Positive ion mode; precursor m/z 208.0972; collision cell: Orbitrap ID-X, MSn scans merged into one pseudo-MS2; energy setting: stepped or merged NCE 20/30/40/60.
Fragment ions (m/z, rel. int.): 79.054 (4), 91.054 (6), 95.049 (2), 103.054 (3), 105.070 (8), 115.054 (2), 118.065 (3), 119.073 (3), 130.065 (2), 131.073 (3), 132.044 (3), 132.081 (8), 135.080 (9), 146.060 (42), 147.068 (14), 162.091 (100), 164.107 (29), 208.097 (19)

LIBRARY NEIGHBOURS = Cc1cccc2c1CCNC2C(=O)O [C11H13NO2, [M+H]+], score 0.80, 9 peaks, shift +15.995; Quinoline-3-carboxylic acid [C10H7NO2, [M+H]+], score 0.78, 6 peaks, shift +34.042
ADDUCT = [M+H]+
FORMULA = C11H13NO3
NEUTRAL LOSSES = CO2 (carbon dioxide) to 164.107, CH2O2 (formic acid (or H2O + CO)) to 162.091
RDBE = 6
SMILES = COc1cccc2c1CCNC2C(=O)O
